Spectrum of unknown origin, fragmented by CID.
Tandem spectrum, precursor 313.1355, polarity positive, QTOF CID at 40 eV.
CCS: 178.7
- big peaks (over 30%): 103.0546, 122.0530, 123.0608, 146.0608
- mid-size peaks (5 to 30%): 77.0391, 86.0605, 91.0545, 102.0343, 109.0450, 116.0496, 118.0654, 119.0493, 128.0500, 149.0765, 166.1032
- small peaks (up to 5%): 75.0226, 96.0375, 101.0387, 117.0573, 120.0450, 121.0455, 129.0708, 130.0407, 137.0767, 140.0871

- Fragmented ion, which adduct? [M+H]+
- Assigned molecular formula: C18H17FN2O2
- Top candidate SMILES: CC(Oc1ccc(C#N)cc1)C(=O)NCCc1cccc(F)c1
- Any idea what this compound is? 2-(4-cyanophenoxy)-N-[2-(3-fluorophenyl)ethyl]propanamide
